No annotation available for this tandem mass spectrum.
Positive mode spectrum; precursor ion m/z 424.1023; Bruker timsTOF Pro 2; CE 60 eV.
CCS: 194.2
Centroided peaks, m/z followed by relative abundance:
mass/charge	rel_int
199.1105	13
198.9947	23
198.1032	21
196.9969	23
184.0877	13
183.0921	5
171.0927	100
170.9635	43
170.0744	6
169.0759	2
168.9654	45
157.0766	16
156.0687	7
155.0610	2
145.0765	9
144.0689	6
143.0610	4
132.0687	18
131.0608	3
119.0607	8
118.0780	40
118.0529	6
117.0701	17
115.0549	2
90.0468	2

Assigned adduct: [M+H]+. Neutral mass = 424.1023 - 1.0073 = 423.0950 Da.
Elemental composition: C22H22BrN3O, +0.9 ppm, RDBE 13.
Can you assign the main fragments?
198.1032 C12H12N3+, loss of C10H11BrO
196.9969 C9H10Br+, loss of C13H13N3O
184.0877 C11H10N3+, loss of C11H13BrO
171.0927 C11H11N2+, loss of C11H12BrNO
157.0766 C10H9N2+, loss of C12H14BrNO
118.0780 C9H10+, loss of C13H13BrN3O
117.0701 C9H9+, loss of C13H14BrN3O
Result: 2-(3-bromophenyl)-2-methyl-1-(4-{1H-pyrrolo[2,3-b]pyridin-4-yl}-1,2,3,6-tetrahydropyridin-1-yl)propan-1-one | C22H22BrN3O | CC(C)(C(=O)N1CC=C(c2ccnc3[nH]ccc23)CC1)c1cccc(Br)c1
